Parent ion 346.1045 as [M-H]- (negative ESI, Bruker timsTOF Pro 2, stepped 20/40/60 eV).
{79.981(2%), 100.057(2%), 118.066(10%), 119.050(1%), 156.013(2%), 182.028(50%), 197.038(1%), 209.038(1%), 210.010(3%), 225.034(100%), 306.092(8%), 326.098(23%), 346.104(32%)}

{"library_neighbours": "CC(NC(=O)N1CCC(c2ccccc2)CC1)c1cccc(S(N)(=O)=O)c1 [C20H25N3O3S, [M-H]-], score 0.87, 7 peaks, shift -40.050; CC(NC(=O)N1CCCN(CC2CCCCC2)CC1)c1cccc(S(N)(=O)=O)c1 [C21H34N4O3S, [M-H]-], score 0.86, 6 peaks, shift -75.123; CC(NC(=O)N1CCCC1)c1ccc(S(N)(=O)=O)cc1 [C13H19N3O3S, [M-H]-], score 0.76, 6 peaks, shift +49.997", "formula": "C14H19F2N3O3S", "rdbe": "6", "smiles": "CC(NC(=O)N1CCCC1C(F)F)c1cccc(S(N)(=O)=O)c1"}
